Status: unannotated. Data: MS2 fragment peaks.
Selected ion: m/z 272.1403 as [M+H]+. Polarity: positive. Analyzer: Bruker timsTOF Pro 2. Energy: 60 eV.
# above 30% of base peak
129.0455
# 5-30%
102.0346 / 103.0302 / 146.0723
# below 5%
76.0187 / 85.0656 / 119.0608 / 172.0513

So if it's [M+H]+, the molecule itself is 272.1403 - 1.0073 = 271.1330 Da.
Tolerance 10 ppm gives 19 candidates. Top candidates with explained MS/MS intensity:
C15H17N3O2 +3.5 ppm, 100%
C7H21N5O4S +5.9 ppm, 71%
C8H14FN9O +9.2 ppm, 33%
C7H21N5O4S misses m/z 146.0723; C15H17N3O2 gets it as C8H8N3+.
Fragment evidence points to C15H17N3O2; deviation +3.5 ppm, 9 rings plus double bonds.
Working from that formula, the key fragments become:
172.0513 C9H6N3O+, loss of C6H12O
146.0723 C8H8N3+, loss of C7H10O2
129.0455 C8H5N2+, loss of C7H13NO2
So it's COC1(CC(=O)Nc2nccc3ncccc23)CCC1, which fits C15H17N3O2.
